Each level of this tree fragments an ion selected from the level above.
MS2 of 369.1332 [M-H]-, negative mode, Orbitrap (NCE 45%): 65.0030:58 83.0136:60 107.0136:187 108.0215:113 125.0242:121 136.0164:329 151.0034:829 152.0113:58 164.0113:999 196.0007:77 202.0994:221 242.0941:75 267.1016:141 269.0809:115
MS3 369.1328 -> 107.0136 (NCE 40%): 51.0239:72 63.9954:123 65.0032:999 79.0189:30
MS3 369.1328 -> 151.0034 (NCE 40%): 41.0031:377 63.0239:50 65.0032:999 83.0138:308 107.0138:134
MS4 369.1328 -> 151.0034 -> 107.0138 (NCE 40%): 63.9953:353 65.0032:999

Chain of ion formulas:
C21H21O6- -(C15H18O4)-> C6H3O2-
C21H21O6- -(C14H18O2)-> C7H3O4- -(CO2)-> C6H3O2-
1. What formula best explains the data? C21H22O6
2. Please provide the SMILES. Oc1cc(O)c2c(c1)OC(c1cc(CC=C(C)C)c(O)c(OC)c1)CC2=O
3. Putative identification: 5'-Prenylhomoeriodictyol
4. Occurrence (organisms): Erythrina abyssinica, Erythrina mildbraedii, Erythrina berteroana
